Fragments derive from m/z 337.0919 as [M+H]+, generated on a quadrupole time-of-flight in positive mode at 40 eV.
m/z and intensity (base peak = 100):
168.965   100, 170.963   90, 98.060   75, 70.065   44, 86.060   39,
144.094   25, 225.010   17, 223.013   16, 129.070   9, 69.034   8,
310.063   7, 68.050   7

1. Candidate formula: C16H21BrN2O
2. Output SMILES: O=C(NCC1(c2ccc(Br)cc2)CCC1)C1CCNC1
3. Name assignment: N-{[1-(4-bromophenyl)cyclobutyl]methyl}pyrrolidine-3-carboxamide
